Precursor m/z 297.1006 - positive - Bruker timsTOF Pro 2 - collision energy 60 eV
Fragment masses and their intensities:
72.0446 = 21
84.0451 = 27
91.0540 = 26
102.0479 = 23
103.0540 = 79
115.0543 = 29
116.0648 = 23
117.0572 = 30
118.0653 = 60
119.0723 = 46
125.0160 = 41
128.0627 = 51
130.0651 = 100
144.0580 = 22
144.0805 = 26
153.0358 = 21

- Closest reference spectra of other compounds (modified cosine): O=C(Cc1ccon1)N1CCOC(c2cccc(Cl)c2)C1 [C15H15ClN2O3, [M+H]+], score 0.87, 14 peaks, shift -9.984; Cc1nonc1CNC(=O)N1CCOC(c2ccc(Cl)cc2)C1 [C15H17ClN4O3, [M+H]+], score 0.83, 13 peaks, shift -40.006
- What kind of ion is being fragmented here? [M+H]+
- Neutral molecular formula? C14H17ClN2O3
- Key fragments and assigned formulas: 130.0651 C9H8N+, 128.0627 C10H8+, 125.0160 C7H6Cl+, 118.0653 C8H8N+, 103.0540 C8H7+
- Which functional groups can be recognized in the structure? amide; alcohol; secondary amine; benzene ring; morpholine; aryl chloride
- Candidate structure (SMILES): c1(C2CN(C(=O)C3(O)CNC3)CCO2)cccc(Cl)c1
- Can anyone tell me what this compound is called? 3-[2-(3-chlorophenyl)morpholine-4-carbonyl]azetidin-3-ol
